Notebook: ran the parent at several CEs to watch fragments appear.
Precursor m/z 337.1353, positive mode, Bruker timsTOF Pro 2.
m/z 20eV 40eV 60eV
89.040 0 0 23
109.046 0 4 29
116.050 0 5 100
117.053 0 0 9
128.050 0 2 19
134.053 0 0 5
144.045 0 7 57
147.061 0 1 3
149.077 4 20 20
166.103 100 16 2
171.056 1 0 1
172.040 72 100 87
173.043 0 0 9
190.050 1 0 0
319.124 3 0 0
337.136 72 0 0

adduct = [M+H]+
fragments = 172.040 C10H6NO2+; 166.103 C10H13FN+; 149.077 C10H10F+; 109.046 C7H6F+
formula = C20H17FN2O2
smiles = CC1c2ccc(F)cc2CCN1C(=O)c1c[nH]c2ccccc2c1=O
name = 3-(6-fluoro-1-methyl-1,2,3,4-tetrahydroisoquinoline-2-carbonyl)-1,4-dihydroquinolin-4-one
